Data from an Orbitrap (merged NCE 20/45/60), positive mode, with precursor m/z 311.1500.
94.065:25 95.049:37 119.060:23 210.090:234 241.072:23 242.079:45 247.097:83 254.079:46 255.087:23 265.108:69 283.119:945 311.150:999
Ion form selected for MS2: [M+H]+. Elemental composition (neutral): C17H18N4O2. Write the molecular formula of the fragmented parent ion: C17H19N4O2+. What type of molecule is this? Organoheterocyclic compounds > Azoles > Triazoles. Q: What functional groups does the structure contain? ester; benzene ring; pyrimidine. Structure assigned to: ethyl 2-phenyl-7-propyl[1,2,4]triazolo[1,5-a]pyrimidine-6-carboxylate. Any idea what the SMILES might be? CCCc1c(C(=O)OCC)cnc2nc(-c3ccccc3)nn12.
